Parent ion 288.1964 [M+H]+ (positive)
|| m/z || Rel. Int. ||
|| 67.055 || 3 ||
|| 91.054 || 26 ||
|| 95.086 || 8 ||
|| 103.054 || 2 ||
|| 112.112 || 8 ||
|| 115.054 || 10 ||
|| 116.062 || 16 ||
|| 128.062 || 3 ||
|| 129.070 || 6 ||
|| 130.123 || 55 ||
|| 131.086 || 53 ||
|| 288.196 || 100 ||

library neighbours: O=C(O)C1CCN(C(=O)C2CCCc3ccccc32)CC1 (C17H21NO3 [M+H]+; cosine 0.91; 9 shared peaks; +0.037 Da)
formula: C18H25NO2
fragments: 131.086 C10H11+; 130.123 C7H16NO+; 129.070 C10H9+; 116.062 C9H8+; 115.054 C9H7+; 112.112 C7H14N+; 95.086 C7H11+; 91.054 C7H7+
diagnostic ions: 91.054 = benzyl/tropylium
smiles: C(O)C1CCN(C(=O)Cc2cccc(C3CC3)c2)C(C)C1
name: 2-(3-cyclopropylphenyl)-1-[(2S,4S)-4-(hydroxymethyl)-2-methylpiperidin-1-yl]ethan-1-one
instrument: Bruker timsTOF Pro 2
collision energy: 20/40/60 eV combined
ccs: 174.8
